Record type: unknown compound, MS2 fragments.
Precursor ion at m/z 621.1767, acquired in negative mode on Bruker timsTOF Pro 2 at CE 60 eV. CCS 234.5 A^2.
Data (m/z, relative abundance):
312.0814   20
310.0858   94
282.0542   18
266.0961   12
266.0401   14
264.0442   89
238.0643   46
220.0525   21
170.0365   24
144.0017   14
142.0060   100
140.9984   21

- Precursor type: [2M-H]-
- Give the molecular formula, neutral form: C15H18ClNO4
- Which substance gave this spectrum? rac-(1R,3S)-3-[(4-chloro-2-ethoxyphenyl)carbamoyl]cyclopentane-1-carboxylic acid
- Propose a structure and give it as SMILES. C(C)Oc1cc(Cl)ccc1NC(=O)C1CCC(C(=O)O)C1
